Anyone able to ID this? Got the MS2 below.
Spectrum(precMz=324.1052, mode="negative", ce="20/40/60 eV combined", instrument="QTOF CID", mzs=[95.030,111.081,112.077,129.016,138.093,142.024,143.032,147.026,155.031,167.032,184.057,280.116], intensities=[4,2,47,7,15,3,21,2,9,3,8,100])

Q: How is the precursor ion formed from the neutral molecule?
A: [M-H]-
Q: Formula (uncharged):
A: C16H17F2NO4
Q: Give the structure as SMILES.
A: O=C(O)C1(C(=O)NC2COc3c(F)cc(F)cc3C2)CCCC1
